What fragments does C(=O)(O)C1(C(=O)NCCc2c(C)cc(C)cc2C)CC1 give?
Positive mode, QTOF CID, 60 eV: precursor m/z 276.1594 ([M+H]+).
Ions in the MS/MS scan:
**high** 91.0545 105.0700 115.0546 116.0620 117.0701 119.0857 132.0935
**mid** 77.0387 130.0775 131.0855 145.1015 147.1171
Collision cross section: 161.5
